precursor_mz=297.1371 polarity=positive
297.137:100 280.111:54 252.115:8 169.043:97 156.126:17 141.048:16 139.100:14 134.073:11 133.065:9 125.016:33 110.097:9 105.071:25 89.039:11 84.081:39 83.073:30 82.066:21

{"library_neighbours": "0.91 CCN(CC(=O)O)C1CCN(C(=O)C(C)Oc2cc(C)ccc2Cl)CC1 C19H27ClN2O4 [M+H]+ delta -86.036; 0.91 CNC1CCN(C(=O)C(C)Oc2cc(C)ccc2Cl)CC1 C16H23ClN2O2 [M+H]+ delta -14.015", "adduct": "[M+H]+", "formula": "C15H21ClN2O2", "fragments": "280.111 C15H19ClNO2+; 169.043 C9H10ClO+; 156.126 C8H16N2O+; 125.016 C7H6Cl+; 105.071 C8H9+; 84.081 C5H10N+; 83.073 C5H9N+; 82.066 C5H8N+", "name": "1-(4-aminopiperidin-1-yl)-2-(2-chloro-5-methylphenoxy)propan-1-one", "smiles": "Cc1ccc(Cl)c(OC(C)C(=O)N2CCC(N)CC2)c1", "instrument": "Bruker timsTOF Pro 2", "collision_energy": "stepped 20/40/60 eV", "ccs": "167.8"}
